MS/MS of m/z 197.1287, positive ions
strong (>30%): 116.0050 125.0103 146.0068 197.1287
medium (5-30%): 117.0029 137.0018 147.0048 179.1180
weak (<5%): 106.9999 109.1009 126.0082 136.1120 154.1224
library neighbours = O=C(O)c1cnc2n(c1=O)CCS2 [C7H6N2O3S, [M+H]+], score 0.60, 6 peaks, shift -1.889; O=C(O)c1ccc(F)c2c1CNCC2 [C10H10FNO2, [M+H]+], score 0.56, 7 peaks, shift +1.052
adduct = [M+H-H2O]+
candidate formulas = C10H18N2O3 (+1.1 ppm)
formula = C10H18N2O3
neutral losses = H2O (water) to 179.1180, CHNO (isocyanic acid) to 154.1224
np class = Alkaloids > Histidine alkaloids > Imidazole alkaloids
smiles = CC1NC(=O)NC1CCCCCC(=O)O
name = d-Desthiobiotin
main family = Enterobacteriaceae
instrument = Orbitrap ID-X
collision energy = NCE 20%
